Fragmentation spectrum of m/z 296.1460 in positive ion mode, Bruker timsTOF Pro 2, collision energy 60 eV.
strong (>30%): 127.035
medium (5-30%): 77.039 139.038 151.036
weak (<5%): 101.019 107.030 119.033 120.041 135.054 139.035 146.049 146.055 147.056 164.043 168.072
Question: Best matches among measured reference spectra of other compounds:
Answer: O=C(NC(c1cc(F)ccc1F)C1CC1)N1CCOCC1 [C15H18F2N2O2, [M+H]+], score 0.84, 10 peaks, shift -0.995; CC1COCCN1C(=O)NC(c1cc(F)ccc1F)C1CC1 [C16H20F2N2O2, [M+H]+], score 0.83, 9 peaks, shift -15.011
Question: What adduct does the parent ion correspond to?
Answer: [M+H]+
Question: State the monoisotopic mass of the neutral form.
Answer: 295.1384
Question: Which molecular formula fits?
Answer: C16H19F2NO2
Question: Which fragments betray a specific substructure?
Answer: 77.039 = phenyl
Question: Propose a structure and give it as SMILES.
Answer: O=C(CC1CCOC1)NC(c1cc(F)ccc1F)C1CC1
